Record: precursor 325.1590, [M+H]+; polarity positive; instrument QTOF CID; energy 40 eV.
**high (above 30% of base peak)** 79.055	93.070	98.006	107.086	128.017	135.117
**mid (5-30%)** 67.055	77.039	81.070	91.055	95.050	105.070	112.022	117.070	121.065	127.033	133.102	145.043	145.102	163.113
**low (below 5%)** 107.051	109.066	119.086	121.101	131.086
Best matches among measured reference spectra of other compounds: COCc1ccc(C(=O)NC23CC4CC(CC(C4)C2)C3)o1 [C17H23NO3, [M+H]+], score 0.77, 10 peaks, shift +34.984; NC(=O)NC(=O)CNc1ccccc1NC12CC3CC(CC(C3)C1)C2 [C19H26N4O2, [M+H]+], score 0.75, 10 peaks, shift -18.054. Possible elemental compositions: C14H18F2N6O (+2.2 ppm), C16H24N2O3S (+3.0 ppm), C16H27ClF2S (+8.4 ppm), C21H24OS (-9.4 ppm); 39 CHNOPSFCl formulas within 10 ppm. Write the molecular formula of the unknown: C16H24N2O3S. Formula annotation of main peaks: 135.117 C10H15+; 98.006 C4H4NS+; 93.070 C7H9+. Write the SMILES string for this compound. O=C(NCc1nc(CO)cs1)C1CC(O)(C2CCCCC2)C1.
